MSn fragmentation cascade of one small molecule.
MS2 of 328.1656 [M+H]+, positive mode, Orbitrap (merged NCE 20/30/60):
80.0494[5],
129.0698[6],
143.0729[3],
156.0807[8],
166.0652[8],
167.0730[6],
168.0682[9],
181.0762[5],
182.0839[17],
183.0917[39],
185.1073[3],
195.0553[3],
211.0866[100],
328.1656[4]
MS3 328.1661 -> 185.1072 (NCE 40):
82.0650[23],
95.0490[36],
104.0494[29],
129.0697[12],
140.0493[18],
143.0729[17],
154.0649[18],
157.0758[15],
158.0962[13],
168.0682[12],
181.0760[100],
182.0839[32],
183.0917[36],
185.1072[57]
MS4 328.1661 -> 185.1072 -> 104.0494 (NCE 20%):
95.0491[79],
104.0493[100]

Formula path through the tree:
C18H22N3O3+ -(C6H9NO3)-> C12H13N2+
Based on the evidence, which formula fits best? C18H21N3O3. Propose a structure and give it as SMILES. c1(C(=O)NCC2COCCO2)cnn(-c2ccccc2)c1C1CC1.
